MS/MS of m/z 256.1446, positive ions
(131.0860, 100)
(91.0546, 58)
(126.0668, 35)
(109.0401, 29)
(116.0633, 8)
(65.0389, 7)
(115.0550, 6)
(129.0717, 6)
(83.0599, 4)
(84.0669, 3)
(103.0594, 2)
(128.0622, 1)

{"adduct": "[M+H]+", "formula": "C15H17N3O", "smiles": "c1cccc2c1C(NC(=O)c1cnn(C)c1)CCC2", "instrument": "Bruker timsTOF Pro 2", "collision_energy": "20/40/60 eV combined", "ccs": "158.7"}
